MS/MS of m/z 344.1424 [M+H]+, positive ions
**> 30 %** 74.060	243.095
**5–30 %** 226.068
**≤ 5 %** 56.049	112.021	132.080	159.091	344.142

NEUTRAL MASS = 343.1354
FORMULA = C18H21N3O2S
PRECURSOR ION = C18H22N3O2S+
FRAGMENTS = 243.095 C14H15N2S+; 226.068 C14H12NS+; 74.060 C3H8NO+
SMILES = Cc1ccc(C2=NN(C(=O)CNCCO)C(c3cccs3)C2)cc1
INSTRUMENT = Orbitrap ID-X
COLLISION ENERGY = NCE 30
